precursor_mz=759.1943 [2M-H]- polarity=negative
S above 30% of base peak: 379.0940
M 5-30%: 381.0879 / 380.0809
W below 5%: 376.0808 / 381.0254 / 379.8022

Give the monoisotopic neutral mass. 380.1006. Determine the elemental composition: C18H18F2N2O3S. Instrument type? Bruker timsTOF Pro 2. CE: 20 eV. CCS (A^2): 256.0.
